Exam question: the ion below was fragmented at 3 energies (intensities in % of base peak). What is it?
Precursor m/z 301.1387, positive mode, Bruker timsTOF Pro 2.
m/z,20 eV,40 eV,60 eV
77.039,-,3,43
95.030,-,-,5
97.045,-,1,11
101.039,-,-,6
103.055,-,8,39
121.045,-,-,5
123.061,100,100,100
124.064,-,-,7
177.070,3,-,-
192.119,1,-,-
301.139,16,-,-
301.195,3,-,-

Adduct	[M+H]+
Fragments	123.061 C8H8F+; 103.055 C8H7+; 97.045 C6H6F+
Formula	C14H21FN2O2S
Smiles	CCNS(=O)(=O)C1CCN(Cc2ccc(F)cc2C)C1
